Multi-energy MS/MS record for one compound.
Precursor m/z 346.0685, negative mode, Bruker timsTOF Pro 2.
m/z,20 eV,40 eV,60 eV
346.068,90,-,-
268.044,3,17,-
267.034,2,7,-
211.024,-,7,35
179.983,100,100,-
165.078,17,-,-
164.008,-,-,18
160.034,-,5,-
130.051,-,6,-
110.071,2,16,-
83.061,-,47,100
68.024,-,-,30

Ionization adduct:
[M-H]-
Fragment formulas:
179.983 C6H2ClF3N-, 165.078 C7H9N4O-, 110.071 C5H8N3-, 68.024 C2H2N3-
Formula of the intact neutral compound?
C13H13ClF3N5O
Which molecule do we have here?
3-chloro-N-{[1-(propan-2-yl)-1H-1,2,4-triazol-5-yl]methyl}-5-(trifluoromethyl)pyridine-2-carboxamide
Predicted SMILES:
CC(C)n1ncnc1CNC(=O)c1ncc(C(F)(F)F)cc1Cl
